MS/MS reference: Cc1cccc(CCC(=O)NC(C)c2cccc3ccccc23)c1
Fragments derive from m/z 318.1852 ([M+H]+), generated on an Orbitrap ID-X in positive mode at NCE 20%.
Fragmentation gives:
strong (>30%): 155.085 [C12H11+]
medium (5-30%): 44.049 [C2H6N+] 147.080 [C10H11O+] 164.107 [C10H14NO+]
weak (<5%): 119.085 [C9H11+] 190.122 [C12H16NO+]
